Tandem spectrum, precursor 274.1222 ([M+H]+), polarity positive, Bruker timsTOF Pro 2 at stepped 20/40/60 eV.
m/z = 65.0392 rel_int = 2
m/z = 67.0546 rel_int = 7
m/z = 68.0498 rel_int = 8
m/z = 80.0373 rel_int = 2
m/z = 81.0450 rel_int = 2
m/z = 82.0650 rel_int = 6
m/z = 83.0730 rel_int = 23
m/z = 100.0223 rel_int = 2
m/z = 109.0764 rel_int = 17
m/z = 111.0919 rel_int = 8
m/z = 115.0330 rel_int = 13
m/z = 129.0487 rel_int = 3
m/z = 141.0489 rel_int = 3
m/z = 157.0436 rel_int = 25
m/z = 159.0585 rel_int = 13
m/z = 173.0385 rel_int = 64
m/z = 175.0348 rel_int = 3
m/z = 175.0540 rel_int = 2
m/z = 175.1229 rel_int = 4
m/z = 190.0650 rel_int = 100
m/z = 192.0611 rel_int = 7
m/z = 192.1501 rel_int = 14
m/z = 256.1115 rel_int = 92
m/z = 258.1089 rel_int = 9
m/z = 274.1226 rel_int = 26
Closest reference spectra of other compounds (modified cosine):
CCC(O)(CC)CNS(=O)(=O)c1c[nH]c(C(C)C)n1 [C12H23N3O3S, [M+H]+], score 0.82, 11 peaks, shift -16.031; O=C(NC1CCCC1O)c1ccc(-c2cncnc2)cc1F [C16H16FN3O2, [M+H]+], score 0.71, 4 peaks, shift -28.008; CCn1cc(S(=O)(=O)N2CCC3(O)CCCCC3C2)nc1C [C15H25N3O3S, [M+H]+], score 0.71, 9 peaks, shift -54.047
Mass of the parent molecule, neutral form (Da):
273.1147
Identify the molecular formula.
C11H19N3O3S
Which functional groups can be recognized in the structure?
alcohol, sulfonamide, imidazole
Translate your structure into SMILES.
N(C1CC(C)(O)C1)S(=O)(=O)c1cn(CC)c(C)n1
Name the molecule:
1-ethyl-2-methyl-N-[(1r,3s)-3-hydroxy-3-methylcyclobutyl]-1H-imidazole-4-sulfonamide
